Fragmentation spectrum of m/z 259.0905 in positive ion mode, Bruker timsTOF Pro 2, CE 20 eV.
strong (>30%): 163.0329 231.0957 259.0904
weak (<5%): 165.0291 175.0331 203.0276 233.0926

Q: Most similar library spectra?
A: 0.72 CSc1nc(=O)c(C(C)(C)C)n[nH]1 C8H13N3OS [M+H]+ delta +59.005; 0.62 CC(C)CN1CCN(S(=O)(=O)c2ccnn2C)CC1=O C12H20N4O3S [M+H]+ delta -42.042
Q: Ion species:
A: [M+H-NH3]+
Q: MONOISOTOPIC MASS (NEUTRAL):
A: 275.1092
Q: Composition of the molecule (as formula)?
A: C14H17N3OS
Q: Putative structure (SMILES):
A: CCCCC(Sc1nncc2ccccc12)C(N)=O
